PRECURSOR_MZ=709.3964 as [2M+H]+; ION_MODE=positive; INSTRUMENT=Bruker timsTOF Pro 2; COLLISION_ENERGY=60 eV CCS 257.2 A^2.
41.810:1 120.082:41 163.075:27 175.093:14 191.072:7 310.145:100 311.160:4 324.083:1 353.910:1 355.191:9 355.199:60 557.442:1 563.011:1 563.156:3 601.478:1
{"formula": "C21H26N2O3", "fragments": "310.145 C19H20NO3+; 163.075 C10H11O2+; 120.082 C8H10N+", "rdbe": "10", "smiles": "COc1ccc2c(c1)CC(C(=O)Nc1ccc(CCN(C)C)cc1)CO2", "name": "N-{4-[2-(dimethylamino)ethyl]phenyl}-6-methoxy-3,4-dihydro-2H-1-benzopyran-3-carboxamide"}
